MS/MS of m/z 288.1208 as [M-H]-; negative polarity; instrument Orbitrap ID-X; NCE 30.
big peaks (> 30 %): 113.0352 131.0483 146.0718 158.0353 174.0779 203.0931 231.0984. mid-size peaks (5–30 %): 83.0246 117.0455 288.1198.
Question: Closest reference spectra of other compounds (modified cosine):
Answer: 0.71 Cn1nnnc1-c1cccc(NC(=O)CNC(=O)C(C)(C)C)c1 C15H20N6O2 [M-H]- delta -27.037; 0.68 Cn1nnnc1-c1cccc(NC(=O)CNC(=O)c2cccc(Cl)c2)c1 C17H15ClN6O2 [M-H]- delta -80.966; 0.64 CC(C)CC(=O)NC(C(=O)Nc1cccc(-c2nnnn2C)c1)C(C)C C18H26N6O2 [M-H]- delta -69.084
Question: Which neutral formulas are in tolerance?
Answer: C17H17F2NO (+0.9 ppm), C12H15N7O2 (-2.2 ppm), C7H15F4N7O (+2.3 ppm), C14H24ClNOS (+4.7 ppm); 11 CHNOPSFCl formulas within 5 ppm
Question: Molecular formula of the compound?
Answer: C12H15N7O2
Question: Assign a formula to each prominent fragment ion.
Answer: 231.0984 C10H11N6O-, 174.0779 C8H8N5-, 117.0455 C7H5N2-, 113.0352 C4H5N2O2-, 83.0246 C3H3N2O-
Question: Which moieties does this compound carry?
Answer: amide; primary amine; benzene ring
Question: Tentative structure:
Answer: Cn1nnnc1-c1cccc(NC(=O)CNC(=O)CN)c1
